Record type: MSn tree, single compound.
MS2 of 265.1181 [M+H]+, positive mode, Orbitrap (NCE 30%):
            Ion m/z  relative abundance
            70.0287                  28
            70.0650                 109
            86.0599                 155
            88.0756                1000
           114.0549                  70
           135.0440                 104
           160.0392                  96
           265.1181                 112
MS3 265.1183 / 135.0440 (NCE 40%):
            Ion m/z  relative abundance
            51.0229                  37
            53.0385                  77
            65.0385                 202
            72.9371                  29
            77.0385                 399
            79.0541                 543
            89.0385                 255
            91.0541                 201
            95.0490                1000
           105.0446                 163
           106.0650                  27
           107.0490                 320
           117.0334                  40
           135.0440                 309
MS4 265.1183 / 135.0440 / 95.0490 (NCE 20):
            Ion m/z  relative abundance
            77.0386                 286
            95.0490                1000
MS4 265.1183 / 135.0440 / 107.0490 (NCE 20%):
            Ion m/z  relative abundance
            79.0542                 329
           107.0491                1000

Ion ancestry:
C13H17N2O4+, minus C5H10N2O2 gives C8H7O2+, minus C2O gives C6H7O+
C13H17N2O4+, minus C5H10N2O2 gives C8H7O2+, minus CO gives C7H7O+
formula	C13H16N2O4
smiles	O=C(O)c1cccc(CNC(=O)N2CCOCC2)c1
